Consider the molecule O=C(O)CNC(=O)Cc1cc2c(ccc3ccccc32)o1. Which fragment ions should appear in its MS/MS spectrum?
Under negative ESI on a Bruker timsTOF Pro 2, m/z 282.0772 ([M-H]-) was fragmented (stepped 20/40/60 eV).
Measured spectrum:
strong (>30%): 282.078 [C16H12NO4-] 238.088 [C15H12NO2-] 207.045 [C14H7O2-] 74.025 [C2H4NO2-]
medium (5-30%): 181.065 [C13H9O-] 179.050 [C13H7O-]
weak (<5%): 194.061 [C13H8NO-] 180.057 [C13H8O-]
Collision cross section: 172.3
